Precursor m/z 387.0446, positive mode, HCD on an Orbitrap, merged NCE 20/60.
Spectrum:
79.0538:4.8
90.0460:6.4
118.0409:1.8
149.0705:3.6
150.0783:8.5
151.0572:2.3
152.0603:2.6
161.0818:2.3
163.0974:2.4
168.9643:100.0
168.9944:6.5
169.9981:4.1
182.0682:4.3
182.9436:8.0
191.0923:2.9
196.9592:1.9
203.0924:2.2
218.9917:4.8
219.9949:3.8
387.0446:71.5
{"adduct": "[M+H]+", "formula": "C17H15BrN4O2", "smiles": "O=C(Cn1c2c(c(=O)n3ncnc13)CCCC2)c1ccc(Br)cc1"}
